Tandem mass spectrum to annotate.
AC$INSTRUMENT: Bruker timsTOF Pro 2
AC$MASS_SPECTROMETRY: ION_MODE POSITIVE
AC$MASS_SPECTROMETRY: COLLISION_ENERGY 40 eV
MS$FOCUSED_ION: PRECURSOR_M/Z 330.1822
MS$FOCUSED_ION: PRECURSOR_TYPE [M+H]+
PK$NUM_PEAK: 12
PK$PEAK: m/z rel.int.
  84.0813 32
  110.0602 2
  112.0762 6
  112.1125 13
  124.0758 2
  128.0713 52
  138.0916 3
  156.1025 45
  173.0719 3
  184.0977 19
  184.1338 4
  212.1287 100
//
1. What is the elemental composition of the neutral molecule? C18H23N3O3
2. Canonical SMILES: CCOC(=O)C1CCCN(C(=O)CCn2cnc3ccccc32)C1
